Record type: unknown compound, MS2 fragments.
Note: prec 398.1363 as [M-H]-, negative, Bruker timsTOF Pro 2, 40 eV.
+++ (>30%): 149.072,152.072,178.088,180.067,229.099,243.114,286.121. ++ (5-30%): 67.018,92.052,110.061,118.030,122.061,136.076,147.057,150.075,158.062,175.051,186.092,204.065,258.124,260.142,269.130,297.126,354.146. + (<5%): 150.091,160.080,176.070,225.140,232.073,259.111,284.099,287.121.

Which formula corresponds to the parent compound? C20H21N3O6. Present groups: carboxylic acid, amide, benzene ring, piperidine, furan. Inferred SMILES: O=C(O)CNC(=O)c1ccc(NC(=O)C2CCCCN2C(=O)c2ccco2)cc1. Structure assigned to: 2-({4-[1-(furan-2-carbonyl)piperidine-2-amido]phenyl}formamido)acetic acid.
